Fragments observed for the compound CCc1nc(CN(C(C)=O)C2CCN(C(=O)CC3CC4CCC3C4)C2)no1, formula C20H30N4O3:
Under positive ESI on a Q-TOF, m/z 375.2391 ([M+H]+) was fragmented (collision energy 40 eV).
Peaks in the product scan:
m/z 67.054 8 / 68.049 7 / 70.065 8 / 82.065 15 / 95.085 6 / 99.092 45 / 109.101 24 / 124.087 8 / 141.103 7 / 154.097 6 / 168.114 8 / 180.114 5 / 197.140 100 / 235.181 12 / 239.151 77 / 333.226 5.
Collision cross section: 197.2
